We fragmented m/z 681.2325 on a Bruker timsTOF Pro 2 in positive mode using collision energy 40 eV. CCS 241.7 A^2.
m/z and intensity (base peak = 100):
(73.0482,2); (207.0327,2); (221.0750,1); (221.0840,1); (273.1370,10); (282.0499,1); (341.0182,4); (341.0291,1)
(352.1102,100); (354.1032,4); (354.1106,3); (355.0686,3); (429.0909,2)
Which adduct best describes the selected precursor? [2M+Na]+. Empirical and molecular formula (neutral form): C14H20FN3O3S. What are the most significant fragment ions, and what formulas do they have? 352.1102 C14H20FN3NaO3S+. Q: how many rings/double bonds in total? 6.
